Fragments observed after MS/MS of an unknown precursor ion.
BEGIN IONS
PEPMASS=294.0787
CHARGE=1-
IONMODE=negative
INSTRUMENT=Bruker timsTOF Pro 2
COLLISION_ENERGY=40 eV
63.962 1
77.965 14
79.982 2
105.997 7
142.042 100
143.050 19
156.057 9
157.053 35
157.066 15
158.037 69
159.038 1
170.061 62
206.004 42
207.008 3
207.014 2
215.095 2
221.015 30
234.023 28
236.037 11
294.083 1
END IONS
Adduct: [M-H]-
Neutral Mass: 295.0878
Formula: C14H17NO4S
Smiles: C(O)CCNS(=O)(=O)c1ccc(OC)c2ccccc12
Name: N-(3-hydroxypropyl)-4-methoxynaphthalene-1-sulfonamide
